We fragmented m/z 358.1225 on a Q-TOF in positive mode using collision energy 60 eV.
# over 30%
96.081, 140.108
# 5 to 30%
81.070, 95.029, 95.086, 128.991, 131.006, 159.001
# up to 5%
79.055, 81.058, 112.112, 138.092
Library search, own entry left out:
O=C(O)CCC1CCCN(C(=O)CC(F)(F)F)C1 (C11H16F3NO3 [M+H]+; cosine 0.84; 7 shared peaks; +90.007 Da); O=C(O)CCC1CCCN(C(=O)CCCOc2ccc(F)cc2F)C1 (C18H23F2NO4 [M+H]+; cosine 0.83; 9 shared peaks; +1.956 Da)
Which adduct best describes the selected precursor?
[M+H]+
Possible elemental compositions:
C12H18F3N3O6 (+1.3 ppm), C17H21ClFNO4 (+2.5 ppm), C17H18F3NO4 (-10.0 ppm); 86 CHNOPSFCl formulas within 10 ppm
Give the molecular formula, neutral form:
C17H21ClFNO4
Best-matching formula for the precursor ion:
C17H22ClFNO4+
Fragment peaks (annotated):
159.001 C7H5ClFO+; 140.108 C8H14NO+; 131.006 C6H5ClF+; 128.991 C6H3ClF+; 96.081 C6H10N+; 95.086 C7H11+; 95.029 C6H4F+; 81.070 C6H9+
To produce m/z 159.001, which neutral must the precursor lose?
C10H17NO3
Can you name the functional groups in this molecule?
carboxylic acid, amide, benzene ring, piperidine, aryl fluoride, aryl chloride
What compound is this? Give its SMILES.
O=C(O)CCC1CCCN(C(=O)CCOc2ccc(F)cc2Cl)C1
State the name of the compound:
3-{1-[3-(2-chloro-4-fluorophenoxy)propanoyl]piperidin-3-yl}propanoic acid
